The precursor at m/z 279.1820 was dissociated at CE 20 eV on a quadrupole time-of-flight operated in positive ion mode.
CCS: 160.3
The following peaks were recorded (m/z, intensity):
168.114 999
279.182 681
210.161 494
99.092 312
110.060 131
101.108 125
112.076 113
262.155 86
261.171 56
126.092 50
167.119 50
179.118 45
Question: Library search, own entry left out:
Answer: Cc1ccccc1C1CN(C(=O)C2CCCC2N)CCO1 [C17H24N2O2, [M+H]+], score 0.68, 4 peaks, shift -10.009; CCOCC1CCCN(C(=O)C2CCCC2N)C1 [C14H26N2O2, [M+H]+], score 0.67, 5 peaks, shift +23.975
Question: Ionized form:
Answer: [M+H]+
Question: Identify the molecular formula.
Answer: C14H22N4O2
Question: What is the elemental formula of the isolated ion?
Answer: C14H23N4O2+
Question: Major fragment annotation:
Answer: 262.155 C14H20N3O2+; 261.171 C14H21N4O+; 210.161 C11H20N3O+; 168.114 C8H14N3O+; 112.076 C6H10NO+; 110.060 C6H8NO+; 101.108 C5H13N2+; 99.092 C5H11N2+
Question: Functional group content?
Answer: amide, primary amine, tertiary amine, piperazine
Question: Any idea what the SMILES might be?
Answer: NC1CCCC1C(=O)N1CCN(Cc2ccon2)CC1
